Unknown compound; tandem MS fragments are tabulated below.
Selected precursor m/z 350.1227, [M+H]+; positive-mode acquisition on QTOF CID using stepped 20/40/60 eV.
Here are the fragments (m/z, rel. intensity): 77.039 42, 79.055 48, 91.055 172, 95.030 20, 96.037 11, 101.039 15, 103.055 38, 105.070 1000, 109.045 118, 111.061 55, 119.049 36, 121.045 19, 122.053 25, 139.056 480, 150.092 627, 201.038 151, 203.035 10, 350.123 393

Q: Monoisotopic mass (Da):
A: 349.1148
Q: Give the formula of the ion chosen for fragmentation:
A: C18H21FNO3S+
Q: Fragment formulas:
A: 201.038 C9H10FO2S+, 150.092 C9H12NO+, 109.045 C7H6F+, 105.070 C8H9+, 103.055 C8H7+, 91.055 C7H7+, 79.055 C6H7+, 77.039 C6H5+
Q: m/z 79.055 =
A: C6H7+
Q: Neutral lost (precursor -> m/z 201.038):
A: C9H11NO
Q: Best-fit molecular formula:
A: C18H20FNO3S
Q: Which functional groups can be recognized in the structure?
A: amide, sulfone, benzene ring, aryl fluoride
Q: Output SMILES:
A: Cc1cccc(CC(=O)NC(C)c2ccc(S(C)(=O)=O)c(F)c2)c1
